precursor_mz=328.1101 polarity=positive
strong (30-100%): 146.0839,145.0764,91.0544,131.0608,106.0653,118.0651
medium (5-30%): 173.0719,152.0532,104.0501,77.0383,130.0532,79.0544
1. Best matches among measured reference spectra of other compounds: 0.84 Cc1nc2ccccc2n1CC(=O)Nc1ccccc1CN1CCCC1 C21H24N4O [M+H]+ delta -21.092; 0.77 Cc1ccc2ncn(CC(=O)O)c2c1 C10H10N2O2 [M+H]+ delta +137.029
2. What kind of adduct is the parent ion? [M+H]+
3. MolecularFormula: C17H14FN3O3
4. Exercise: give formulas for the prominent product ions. 146.0839 C9H10N2+; 145.0764 C9H9N2+; 131.0608 C8H7N2+
5. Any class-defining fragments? 77.0383 = phenyl
6. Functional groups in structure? carboxylic acid, amide, benzene ring, imidazole, aryl fluoride
7. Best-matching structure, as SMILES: Cc1nc2cc(C(=O)Nc3cc(C(=O)O)ccc3F)ccc2n1C
8. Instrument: Bruker timsTOF Pro 2
9. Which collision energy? 60 eV
10. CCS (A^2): 184.8
